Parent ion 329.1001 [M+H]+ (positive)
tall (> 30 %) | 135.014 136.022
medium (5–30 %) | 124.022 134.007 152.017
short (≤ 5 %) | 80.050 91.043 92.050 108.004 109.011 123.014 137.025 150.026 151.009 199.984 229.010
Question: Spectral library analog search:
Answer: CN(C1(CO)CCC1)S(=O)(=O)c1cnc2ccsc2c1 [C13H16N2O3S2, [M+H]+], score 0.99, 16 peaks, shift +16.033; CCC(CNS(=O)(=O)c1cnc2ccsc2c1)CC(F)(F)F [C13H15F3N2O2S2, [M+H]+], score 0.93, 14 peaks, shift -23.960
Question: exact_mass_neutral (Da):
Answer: 328.0915
Question: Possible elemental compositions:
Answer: C14H20N2O3S2 (+3.9 ppm), C15H13FN6S (+6.6 ppm), C12H11F3N6O2 (+10.0 ppm); 76 CHNOPSFCl formulas within 10 ppm
Question: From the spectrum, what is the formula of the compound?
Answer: C14H20N2O3S2
Question: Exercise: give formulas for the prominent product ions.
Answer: 229.010 C8H9N2O2S2+; 135.014 C7H5NS+; 134.007 C7H4NS+
Question: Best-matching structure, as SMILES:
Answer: CN(C(CO)C(C)(C)C)S(=O)(=O)c1cnc2ccsc2c1
Question: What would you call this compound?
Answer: N-(1-hydroxy-3,3-dimethylbutan-2-yl)-N-methylthieno[3,2-b]pyridine-6-sulfonamide
Question: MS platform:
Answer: Bruker timsTOF Pro 2
Question: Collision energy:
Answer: 60 eV
Question: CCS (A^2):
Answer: 175.1
